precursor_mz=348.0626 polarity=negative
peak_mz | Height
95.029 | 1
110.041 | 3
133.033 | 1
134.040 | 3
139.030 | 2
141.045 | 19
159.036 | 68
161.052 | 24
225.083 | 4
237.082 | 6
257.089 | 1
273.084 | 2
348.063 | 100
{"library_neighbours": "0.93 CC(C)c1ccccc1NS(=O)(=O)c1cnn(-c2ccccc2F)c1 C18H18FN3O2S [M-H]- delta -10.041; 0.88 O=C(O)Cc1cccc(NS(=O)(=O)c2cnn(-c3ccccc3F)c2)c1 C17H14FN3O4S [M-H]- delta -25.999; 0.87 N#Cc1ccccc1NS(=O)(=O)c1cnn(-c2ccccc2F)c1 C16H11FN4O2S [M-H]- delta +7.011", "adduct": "[M-H]-", "candidate_formulas": "C16H13F2N3O2S (+0.6 ppm), C13H17ClF5NS (+2.4 ppm), C13H14F3N3O3S (-2.6 ppm), C13H15Cl2F2N5 (+7.5 ppm), C12H19ClF3NO3S (-7.9 ppm); 107 CHNOPSFCl formulas within 10 ppm", "formula": "C16H13F2N3O2S", "precursor_ion": "C16H12F2N3O2S-", "smiles": "Cc1ccc(F)c(NS(=O)(=O)c2cnn(-c3ccccc3F)c2)c1", "instrument": "Bruker timsTOF Pro 2", "collision_energy": "stepped 20/40/60 eV", "ccs": "191.2"}
